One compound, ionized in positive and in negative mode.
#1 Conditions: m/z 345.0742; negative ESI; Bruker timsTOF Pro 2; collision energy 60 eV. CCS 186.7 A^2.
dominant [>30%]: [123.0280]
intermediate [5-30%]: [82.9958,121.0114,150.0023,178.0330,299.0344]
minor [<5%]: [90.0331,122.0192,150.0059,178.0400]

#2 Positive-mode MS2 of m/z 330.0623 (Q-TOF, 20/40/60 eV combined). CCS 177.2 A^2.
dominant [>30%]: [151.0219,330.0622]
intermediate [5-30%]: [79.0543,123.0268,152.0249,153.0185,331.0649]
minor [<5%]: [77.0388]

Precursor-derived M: 346.0815 from 345.0742 as [M-H]-, 346.0816 from 330.0623 as [M+H-NH3]+.
FORMULA	C17H18N2O2S2
FRAGMENTS	from the [M+H-NH3]+ precursor, 151.0219 C8H7OS+; 123.0268 C7H7S+
SMILES	NC(=O)c1c(NC(=O)c2cc3c(s2)CCC3)sc2c1CCCC2
